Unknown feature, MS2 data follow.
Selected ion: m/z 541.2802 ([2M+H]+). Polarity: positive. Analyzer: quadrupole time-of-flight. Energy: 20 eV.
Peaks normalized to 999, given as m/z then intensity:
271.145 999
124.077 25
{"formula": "C16H18N2O2", "smiles": "O=C(NCc1coc2ccccc12)N1CC2CCC1C2"}
